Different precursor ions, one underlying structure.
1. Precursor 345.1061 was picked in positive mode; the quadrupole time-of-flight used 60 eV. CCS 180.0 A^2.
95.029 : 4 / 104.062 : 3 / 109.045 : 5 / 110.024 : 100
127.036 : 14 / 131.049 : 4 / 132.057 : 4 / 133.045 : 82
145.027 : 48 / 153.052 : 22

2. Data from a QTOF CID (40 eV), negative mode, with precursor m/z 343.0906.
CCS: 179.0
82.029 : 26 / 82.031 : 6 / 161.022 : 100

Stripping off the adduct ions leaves 344.0988 from 345.1061 as [M+H]+; 344.0979 from 343.0906 as [M-H]-.
FORMULA	C15H15F3N2O4
FRAGMENTS	from the [M-H]- precursor, 161.022 C7H4F3O-; 82.029 C4H4NO-
SMILES	Cc1cc(C(=O)NCC(O)COc2ccc(C(F)(F)F)cc2)no1
